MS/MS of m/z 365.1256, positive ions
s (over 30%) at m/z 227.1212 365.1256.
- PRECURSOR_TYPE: [M+H]+
- So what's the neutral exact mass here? 364.1181
- Formula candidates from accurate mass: C14H25ClF3O3P (+0.4 ppm), C14H19F3N4O2S (+0.7 ppm), C16H20ClF3N2O2 (+4.9 ppm); 55 CHNOPSFCl formulas within 5 ppm
- What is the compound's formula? C14H19F3N4O2S
- Fragment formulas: 227.1212 C11H19N2OS+
- What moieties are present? amide, tertiary amine, thioether, piperidine, trifluoromethyl
- SMILES: O=C(C1CCCN(Cc2nnc(C(F)(F)F)o2)C1)N1CCSCC1
- What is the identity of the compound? 4-(1-{[5-(trifluoromethyl)-1,3,4-oxadiazol-2-yl]methyl}piperidine-3-carbonyl)thiomorpholine
- Instrument: Orbitrap ID-X
- Collision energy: 20% (normalized)
